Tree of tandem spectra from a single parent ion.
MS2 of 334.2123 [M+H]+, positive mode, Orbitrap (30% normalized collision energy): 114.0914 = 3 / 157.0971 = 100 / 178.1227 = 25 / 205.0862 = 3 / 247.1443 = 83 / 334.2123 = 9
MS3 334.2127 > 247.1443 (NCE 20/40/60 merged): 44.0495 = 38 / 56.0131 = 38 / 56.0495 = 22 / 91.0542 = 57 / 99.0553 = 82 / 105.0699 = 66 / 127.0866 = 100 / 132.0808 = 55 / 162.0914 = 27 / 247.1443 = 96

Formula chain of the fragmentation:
C18H28N3O3+ -(C4H9NO)-> C14H19N2O2+
1. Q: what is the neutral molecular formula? C18H27N3O3
2. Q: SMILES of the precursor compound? c1cccc(C2CN(C(=O)NCCN3CCOCC3)CCCO2)c1
